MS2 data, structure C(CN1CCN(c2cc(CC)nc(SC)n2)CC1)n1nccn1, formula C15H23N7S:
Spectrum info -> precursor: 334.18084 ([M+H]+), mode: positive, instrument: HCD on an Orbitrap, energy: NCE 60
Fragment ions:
70.06499 37 C4H8N+
139.09777 8 C6H11N4+
148.08680 13 C8H10N3+
150.10246 39 C8H12N3+
176.11821 34 C10H14N3+
180.05894 18 C8H10N3S+
181.06673 9 C8H11N3S+
182.07458 8 C8H12N3S+
196.09020 100 C9H14N3S+
206.07458 10 C10H12N3S+
207.08242 7 C10H13N3S+
222.10589 72 C11H16N3S+
